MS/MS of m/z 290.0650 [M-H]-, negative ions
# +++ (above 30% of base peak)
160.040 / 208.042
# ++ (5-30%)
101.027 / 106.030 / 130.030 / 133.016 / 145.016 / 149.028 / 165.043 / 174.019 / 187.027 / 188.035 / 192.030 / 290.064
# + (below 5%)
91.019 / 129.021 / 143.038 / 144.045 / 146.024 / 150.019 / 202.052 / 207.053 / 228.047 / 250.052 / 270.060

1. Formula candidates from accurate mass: C12H12F3NO4 (+1.5 ppm), C18H13NOS (+1.7 ppm), C11H10FN7S (+7.0 ppm), C12H18ClNO3S (+9.2 ppm); 45 CHNOPSFCl formulas within 10 ppm
2. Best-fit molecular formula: C12H12F3NO4
3. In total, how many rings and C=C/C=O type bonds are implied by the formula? 6
4. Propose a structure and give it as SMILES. COC(=O)c1ccc(NC(C)=O)c(OCC(F)(F)F)c1
5. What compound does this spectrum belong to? methyl 4-acetamido-3-(2,2,2-trifluoroethoxy)benzoate
6. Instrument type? Bruker timsTOF Pro 2
7. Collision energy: stepped 20/40/60 eV
8. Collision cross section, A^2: 160.4
